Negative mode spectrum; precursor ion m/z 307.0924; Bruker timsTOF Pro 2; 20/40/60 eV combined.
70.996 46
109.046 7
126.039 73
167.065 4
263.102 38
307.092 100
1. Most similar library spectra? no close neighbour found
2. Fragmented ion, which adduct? [M-H]-
3. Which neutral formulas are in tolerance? C15H17FN2O2S (+0.6 ppm), C9H17ClN6O4 (-1.0 ppm), C20H14F2O (-5.2 ppm), C20H17ClO (+9.4 ppm), C11H13FN8S (+9.4 ppm); 55 CHNOPSFCl formulas within 10 ppm
4. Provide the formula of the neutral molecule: C15H17FN2O2S
5. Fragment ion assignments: 263.102 C14H16FN2S-, 126.039 C6H8NS-, 109.046 C7H6F-
6. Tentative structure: CCc1nc(CN(C)Cc2ccc(F)cc2C(=O)O)cs1
7. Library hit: 2-({[(2-ethyl-1,3-thiazol-4-yl)methyl](methyl)amino}methyl)-5-fluorobenzoic acid
